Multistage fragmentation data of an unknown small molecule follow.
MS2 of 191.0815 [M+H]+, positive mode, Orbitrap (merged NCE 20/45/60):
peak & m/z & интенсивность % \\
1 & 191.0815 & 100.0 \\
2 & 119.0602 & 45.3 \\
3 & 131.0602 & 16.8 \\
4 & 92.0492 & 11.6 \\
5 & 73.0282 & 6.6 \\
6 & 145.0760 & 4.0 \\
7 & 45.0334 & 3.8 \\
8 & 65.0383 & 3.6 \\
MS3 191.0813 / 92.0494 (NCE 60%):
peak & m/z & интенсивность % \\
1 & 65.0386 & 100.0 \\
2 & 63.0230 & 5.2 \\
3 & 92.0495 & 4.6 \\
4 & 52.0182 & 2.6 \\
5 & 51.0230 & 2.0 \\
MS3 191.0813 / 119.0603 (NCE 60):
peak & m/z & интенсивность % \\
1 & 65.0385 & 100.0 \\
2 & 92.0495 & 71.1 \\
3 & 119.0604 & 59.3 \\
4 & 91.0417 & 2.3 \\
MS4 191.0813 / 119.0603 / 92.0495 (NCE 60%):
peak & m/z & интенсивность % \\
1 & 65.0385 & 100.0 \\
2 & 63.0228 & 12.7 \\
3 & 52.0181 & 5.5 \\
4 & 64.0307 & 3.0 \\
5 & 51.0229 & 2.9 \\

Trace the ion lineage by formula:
C10H11N2O2+, minus C3H4O2 gives C7H7N2+, minus CHN gives C6H6N+
{"formula": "C10H10N2O2", "smiles": "O=C(O)CCn1cnc2ccccc21"}
